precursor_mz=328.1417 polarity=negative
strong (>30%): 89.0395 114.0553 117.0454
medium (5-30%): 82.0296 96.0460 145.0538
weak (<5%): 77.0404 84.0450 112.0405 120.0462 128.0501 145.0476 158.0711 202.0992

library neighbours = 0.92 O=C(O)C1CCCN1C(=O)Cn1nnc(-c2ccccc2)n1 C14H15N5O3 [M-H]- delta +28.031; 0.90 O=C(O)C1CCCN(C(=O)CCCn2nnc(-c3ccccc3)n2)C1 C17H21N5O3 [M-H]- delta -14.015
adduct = [M-H]-
candidate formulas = C8H21ClFN9O2 (-0.3 ppm), C16H19N5O3 (+0.6 ppm), C11H28ClN5S2 (+4.6 ppm), C16H24FNO3S (+8.8 ppm); 39 CHNOPSFCl formulas within 10 ppm
formula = C16H19N5O3
fragments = 145.0538 C7H5N4-, 114.0553 C5H8NO2-, 96.0460 C5H6NO-
groups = carboxylic acid, amide, benzene ring, pyrrolidine
smiles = O=C(O)C1CCN(C(=O)CCCn2nnc(-c3ccccc3)n2)C1
instrument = Bruker timsTOF Pro 2
collision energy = 60 eV
ccs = 195.0
